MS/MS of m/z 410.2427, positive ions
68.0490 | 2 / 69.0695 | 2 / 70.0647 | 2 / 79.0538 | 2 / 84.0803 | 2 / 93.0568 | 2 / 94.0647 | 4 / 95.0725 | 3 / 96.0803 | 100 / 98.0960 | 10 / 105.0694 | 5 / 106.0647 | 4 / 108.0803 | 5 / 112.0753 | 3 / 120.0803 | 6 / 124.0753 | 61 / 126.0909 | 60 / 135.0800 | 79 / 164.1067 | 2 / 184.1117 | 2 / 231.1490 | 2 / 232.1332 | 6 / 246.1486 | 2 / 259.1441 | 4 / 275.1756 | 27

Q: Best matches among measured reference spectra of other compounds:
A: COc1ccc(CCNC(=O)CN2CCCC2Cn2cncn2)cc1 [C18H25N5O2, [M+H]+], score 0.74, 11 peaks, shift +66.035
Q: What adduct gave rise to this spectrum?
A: [M+H]+
Q: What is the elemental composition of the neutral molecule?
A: C24H31N3O3
Q: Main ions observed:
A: 135.0800 C9H11O+; 124.0753 C7H10NO+; 96.0803 C6H10N+
Q: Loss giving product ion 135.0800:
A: C15H21N3O2
Q: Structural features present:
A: amide, methoxy, tertiary amine, benzene ring, piperidine
Q: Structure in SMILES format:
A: COc1ccc(CCNC(=O)C2CCN(CC(=O)Nc3ccc(C)cc3)CC2)cc1
Q: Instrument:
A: Orbitrap ID-X
Q: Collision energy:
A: 60% (normalized)
